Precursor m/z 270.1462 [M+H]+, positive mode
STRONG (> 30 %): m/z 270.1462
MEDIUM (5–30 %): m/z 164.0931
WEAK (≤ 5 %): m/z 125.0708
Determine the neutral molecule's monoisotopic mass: 269.1389. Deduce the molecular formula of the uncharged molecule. C13H15N7. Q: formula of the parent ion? C13H16N7+. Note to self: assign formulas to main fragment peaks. 164.0931 C7H10N5+. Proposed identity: N,N-dimethyl-9-[(5-methylpyrazin-2-yl)methyl]-9H-purin-6-amine. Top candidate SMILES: c1nc(C)cnc1Cn1cnc2c(N(C)C)ncnc21. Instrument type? Orbitrap ID-X. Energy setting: 20% (normalized).
